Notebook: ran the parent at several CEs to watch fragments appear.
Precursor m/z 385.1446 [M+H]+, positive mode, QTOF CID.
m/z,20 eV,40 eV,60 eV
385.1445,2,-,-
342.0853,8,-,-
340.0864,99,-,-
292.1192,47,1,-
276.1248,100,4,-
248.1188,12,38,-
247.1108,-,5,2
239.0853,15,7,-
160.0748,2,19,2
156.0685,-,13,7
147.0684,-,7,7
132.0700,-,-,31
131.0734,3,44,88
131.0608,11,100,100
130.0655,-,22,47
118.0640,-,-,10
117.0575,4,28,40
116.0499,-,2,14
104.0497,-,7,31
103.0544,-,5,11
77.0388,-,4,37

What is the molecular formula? C18H20N6O2S. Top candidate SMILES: CN(C)S(=O)(=O)c1ccc2c(c1)CCN2Cc1nnnn1-c1ccccc1. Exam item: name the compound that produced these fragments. N,N-dimethyl-1-[(1-phenyl-1H-1,2,3,4-tetrazol-5-yl)methyl]-2,3-dihydro-1H-indole-5-sulfonamide.
